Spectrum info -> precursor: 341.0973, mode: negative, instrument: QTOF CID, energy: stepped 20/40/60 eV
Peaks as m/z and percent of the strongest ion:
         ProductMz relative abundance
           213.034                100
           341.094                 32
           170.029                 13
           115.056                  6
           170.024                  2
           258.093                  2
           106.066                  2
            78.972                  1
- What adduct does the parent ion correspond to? [M-H]-
- Calc. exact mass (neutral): 342.1038
- State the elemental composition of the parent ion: C18H17N2O3S-
- Formula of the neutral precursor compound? C18H18N2O3S
- Total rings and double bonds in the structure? 11
- Predicted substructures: amide; sulfonamide; benzene ring
- Top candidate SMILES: Cc1ccc(S(N)(=O)=O)c(C(=O)NC2C3Cc4ccccc4C32)c1
- Compound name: N-{1H,1aH,6H,6aH-cyclopropa[a]inden-1-yl}-5-methyl-2-sulfamoylbenzamide
